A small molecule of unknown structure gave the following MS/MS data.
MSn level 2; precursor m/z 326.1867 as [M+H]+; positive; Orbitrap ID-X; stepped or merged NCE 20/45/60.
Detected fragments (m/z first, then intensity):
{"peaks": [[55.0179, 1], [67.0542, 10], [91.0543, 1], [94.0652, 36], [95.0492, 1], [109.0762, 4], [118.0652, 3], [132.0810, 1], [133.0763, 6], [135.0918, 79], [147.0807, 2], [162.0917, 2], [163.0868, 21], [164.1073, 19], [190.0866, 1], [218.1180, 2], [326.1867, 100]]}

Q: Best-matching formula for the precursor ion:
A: C19H24N3O2+
Q: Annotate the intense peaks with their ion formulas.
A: 164.1073 C10H14NO+, 163.0868 C9H11N2O+, 135.0918 C8H11N2+, 133.0763 C8H9N2+, 109.0762 C6H9N2+, 94.0652 C6H8N+, 67.0542 C5H7+
Q: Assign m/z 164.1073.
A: C10H14NO+
Q: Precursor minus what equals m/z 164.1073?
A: C9H10N2O
Q: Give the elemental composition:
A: C19H23N3O2
Q: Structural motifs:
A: amide, methoxy, benzene ring, imidazole
Q: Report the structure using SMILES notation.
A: N1(C(=O)C2CCc3nc(C)[nH]c3C2)CCc2cc(OC)ccc2C1
